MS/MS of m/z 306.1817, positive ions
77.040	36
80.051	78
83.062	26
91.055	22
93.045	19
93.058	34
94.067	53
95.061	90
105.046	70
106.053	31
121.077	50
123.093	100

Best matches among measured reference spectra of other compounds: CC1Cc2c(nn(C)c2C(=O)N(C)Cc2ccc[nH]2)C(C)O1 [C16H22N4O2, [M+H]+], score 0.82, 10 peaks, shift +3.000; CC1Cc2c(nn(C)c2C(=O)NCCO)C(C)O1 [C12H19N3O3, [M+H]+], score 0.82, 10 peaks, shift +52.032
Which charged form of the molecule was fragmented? [M+H]+
Calc. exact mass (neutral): 305.1739
Candidate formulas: C16H23N3O3 (+1.6 ppm), C13H24FN3O4 (-2.2 ppm), C14H28NO4P (-3.8 ppm), C11H24ClN7O (+4.4 ppm); 15 CHNOPSFCl formulas within 10 ppm
Which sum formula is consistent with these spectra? C16H23N3O3
Key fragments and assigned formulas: 123.093 C7H11N2+; 121.077 C7H9N2+; 105.046 C6H5N2+; 95.061 C5H7N2+; 94.067 C6H8N+; 93.058 C6H7N+; 80.051 C5H6N+; 77.040 C6H5+
Inferred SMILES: Cn1ncc(C2CC2)c1C(=O)NC1CC(O)C12CCOCC2
Which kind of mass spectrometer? Bruker timsTOF Pro 2
Collision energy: 60 eV
Collision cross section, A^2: 176.8
